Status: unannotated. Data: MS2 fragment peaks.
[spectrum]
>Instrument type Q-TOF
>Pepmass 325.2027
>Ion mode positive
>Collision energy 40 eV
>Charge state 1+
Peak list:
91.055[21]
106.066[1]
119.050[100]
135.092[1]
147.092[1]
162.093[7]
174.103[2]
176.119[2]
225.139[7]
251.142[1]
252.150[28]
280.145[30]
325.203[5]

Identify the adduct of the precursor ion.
[M+H]+
Based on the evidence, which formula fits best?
C19H24N4O
Q: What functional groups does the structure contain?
amide; aniline nitrogen; benzene ring; pyrimidine
Identify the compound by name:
3-[({5H,6H,7H,8H,9H-cyclohepta[d]pyrimidin-4-yl}amino)methyl]-N,N-dimethylbenzamide
Tentative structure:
CN(C)C(=O)c1cccc(CNc2ncnc3c2CCCCC3)c1
